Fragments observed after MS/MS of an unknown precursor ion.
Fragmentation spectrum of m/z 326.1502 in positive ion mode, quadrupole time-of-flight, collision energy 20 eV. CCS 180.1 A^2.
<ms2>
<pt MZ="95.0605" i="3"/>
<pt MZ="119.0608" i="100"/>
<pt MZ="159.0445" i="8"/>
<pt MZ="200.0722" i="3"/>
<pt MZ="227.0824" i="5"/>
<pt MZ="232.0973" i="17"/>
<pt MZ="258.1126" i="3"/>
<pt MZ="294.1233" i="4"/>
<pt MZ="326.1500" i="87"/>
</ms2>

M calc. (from [M+H]+): 326.1502 - 1.0073 = 325.1429 Da
Of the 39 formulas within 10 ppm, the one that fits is C18H19N3O3 (+0.9 ppm, RDBE 11).
Top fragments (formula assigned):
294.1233 C17H16N3O2+, loss of methanol (CH4O)
258.1126 C15H16NO3+, loss of C3H4N2
232.0973 C13H14NO3+, loss of C5H6N2
159.0445 C10H7O2+, loss of C8H13N3O
119.0608 C7H7N2+, loss of C11H13NO3
Pieces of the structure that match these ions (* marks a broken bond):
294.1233 *C1CC(c2ncc[nH]2)N(C(=O)c2cc3cccc(C)c3o2)C1
258.1126 *C1CC(OC)CN1C(=O)c1cc2cccc(C)c2o1
232.0973 *C(CN(*)C(=O)c1cc2cccc(C)c2o1)OC
159.0445 *C(=O)c1cc2cccc(C)c2o1
Conclusion: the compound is COC1CC(c2ncc[nH]2)N(C(=O)c2cc3cccc(C)c3o2)C1, formula C18H19N3O3.
